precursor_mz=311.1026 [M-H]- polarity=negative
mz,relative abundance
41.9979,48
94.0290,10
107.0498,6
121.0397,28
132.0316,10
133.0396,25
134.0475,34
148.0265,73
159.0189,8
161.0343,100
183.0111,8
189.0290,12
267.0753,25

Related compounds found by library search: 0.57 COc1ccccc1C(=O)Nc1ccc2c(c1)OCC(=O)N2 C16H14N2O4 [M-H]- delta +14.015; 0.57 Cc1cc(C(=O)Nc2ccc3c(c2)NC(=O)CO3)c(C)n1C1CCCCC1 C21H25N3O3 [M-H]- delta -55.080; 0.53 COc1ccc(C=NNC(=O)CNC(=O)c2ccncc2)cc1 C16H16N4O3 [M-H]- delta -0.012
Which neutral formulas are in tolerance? C9H20N4O6S (-1.5 ppm), C10H21FN4O2S2 (+2.8 ppm), C7H17ClF4N6O (+3.3 ppm), C17H16N2O4 (-3.6 ppm), C15H15F3N2O2 (+4.2 ppm); 27 CHNOPSFCl formulas within 5 ppm
Which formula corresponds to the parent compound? C17H16N2O4
Assign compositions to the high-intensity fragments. 267.0753 C15H11N2O3-; 189.0290 C9H5N2O3-; 161.0343 C8H5N2O2-; 148.0265 C7H4N2O2-; 134.0475 C7H6N2O-; 133.0396 C7H5N2O-; 121.0397 C6H5N2O-; 41.9979 CNO-
Write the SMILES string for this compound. COc1c(C)cccc1C(=O)Nc1ccc2c(c1)NC(=O)CO2
Which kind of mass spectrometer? Orbitrap ID-X
Energy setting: NCE 60%
